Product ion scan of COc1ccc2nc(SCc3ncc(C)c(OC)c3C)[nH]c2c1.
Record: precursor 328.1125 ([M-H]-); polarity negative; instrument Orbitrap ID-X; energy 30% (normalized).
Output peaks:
                  m/z    Relative intensity
===========================================
              179.028                   999
              178.020                   399
              162.997                   259
              164.005                   240
